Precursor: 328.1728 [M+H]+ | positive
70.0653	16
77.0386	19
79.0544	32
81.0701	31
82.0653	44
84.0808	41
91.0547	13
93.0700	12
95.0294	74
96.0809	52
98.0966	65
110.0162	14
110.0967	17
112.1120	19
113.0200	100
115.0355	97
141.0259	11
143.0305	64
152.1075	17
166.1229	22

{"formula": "C17H23F2NO3", "precursor_ion": "C17H24F2NO3+", "fragments": "115.0355 C6H5F2+, 113.0200 C6H3F2+, 95.0294 C6H4F+", "rdbe": "6", "smiles": "C(C(C)O)C1CCCCCN1C(=O)COc1ccc(F)cc1F", "instrument": "Bruker timsTOF Pro 2", "collision_energy": "60 eV", "ccs": "173.4"}
